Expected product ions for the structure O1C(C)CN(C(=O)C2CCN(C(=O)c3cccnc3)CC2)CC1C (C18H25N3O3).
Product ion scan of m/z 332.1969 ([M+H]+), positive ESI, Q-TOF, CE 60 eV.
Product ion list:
peak_list = [(78.035, 100), (106.029, 77), (108.045, 22), (80.050, 14), (82.066, 9), (98.097, 8), (116.108, 2)]
